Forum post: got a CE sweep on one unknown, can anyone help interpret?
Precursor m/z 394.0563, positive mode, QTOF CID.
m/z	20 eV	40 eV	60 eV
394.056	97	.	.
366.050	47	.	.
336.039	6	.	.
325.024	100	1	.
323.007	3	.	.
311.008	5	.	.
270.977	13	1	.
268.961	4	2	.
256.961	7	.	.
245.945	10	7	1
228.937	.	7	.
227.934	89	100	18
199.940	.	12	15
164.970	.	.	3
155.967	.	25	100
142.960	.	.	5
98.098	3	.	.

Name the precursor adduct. [M+H]+
From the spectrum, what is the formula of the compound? C16H16ClN5OS2
Molecule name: 1-[2-(5-chlorothiophen-2-yl)-1,3-thiazole-4-carbonyl]-3-[(1H-1,2,3-triazol-1-yl)methyl]piperidine
Which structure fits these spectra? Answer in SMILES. O=C(c1csc(-c2ccc(Cl)s2)n1)N1CCCC(Cn2ccnn2)C1
